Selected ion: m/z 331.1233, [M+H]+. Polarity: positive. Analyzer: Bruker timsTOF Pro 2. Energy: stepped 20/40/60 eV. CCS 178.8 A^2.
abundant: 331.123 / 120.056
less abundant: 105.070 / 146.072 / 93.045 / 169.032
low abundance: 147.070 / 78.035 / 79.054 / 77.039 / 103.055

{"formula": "C16H18N4O2S", "smiles": "c1(C)ccc(S(=O)(=O)NC(C)c2nnc3ccccn23)cc1C"}
